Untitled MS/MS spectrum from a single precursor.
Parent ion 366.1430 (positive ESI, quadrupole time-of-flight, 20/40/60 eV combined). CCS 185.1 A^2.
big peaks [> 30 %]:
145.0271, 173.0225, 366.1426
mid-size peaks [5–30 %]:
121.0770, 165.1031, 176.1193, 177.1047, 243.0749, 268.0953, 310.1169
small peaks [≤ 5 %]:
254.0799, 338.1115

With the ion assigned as [M+H]+, the free molecule has mass 366.1430 - 1.0073 = 365.1357.
88 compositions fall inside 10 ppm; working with C18H18F3N3O2 (+1.7 ppm; RDBE 10).
Fragment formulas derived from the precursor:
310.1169 C15H15F3N3O+, loss of C3H4O
268.0953 C14H13F3NO+, loss of C4H6N2O
254.0799 C13H11F3NO+, loss of C5H8N2O
173.0225 C8H4F3O+, loss of C10H15N3O
145.0271 C7H4F3+, loss of C11H15N3O2
The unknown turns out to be rac-(1R,5R)-1-(5-ethyl-1,3,4-oxadiazol-2-yl)-2-[3-(trifluoromethyl)benzoyl]-2-azabicyclo[3.2.0]heptane; its formula is C18H18F3N3O2 and its SMILES is CCc1nnc(C23CCC2CCN3C(=O)c2cccc(C(F)(F)F)c2)o1.
